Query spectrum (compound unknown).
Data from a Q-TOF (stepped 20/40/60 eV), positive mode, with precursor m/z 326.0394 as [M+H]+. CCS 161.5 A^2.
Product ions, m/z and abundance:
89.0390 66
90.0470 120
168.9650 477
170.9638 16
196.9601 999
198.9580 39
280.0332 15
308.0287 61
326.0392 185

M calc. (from [M+H]+): 326.0394 - 1.0073 = 325.0321 Da
Allowing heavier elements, C14H16BrNO3 fits at +2.4 ppm (RDBE 7).
Top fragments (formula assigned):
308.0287 C14H15BrNO2+, loss of water (H2O)
196.9601 C8H6BrO+, loss of C6H11NO2
168.9650 C7H6Br+, loss of C7H11NO3
90.0470 C7H6+, loss of C7H11BrNO3
89.0390 C7H5+, loss of C7H12BrNO3
Fragment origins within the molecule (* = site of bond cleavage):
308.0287 *C(=O)C1CCCN(C(=O)c2cccc(Br)c2C)C1
196.9601 *C(=O)c1cccc(Br)c1C
168.9650 *c1cccc(Br)c1C
90.0470 *c1cccc(*)c1C
Formula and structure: C14H16BrNO3; C1C(C(=O)O)CCCN1C(=O)c1cccc(Br)c1C
